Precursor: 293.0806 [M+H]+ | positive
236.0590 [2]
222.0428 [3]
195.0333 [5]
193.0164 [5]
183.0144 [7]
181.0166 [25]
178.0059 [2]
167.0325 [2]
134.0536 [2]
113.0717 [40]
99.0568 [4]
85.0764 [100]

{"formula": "C13H13ClN4O2", "fragments": "195.0333 C9H8ClN2O+; 193.0164 C9H6ClN2O+; 181.0166 C8H6ClN2O+; 113.0717 C5H9N2O+; 85.0764 C4H9N2+", "rdbe": "9", "groups": "lactam, tertiary amine, benzene ring, piperazine, pyrimidine, aryl chloride", "smiles": "O=C1CN(Cc2nc3ccc(Cl)cc3c(=O)[nH]2)CCN1", "instrument": "Bruker timsTOF Pro 2", "collision_energy": "40 eV", "ccs": "167.9"}
